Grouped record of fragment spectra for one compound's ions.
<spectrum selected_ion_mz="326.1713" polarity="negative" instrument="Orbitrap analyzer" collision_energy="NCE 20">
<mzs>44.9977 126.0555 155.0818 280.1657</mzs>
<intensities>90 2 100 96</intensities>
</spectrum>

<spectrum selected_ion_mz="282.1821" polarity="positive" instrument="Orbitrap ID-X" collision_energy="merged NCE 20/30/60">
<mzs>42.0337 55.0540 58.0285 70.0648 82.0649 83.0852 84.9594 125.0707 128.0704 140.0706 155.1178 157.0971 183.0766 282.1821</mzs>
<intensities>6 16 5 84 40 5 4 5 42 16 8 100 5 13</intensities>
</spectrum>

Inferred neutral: 281.1731 from 326.1713 as [M+HCOO]-; 281.1748 from 282.1821 as [M+H]+
FORMULA	C14H23N3O3
FRAGMENTS	from the [M+HCOO]- precursor, 280.1657 C14H22N3O3-, 155.0818 C7H11N2O2-
SMILES	O=C1COC2(CCN(C(=O)NC3CCCCC3)CC2)N1
NAME	N-cyclohexyl-3-oxo-1-oxa-4,8-diazaspiro[4.5]decane-8-carboxamide
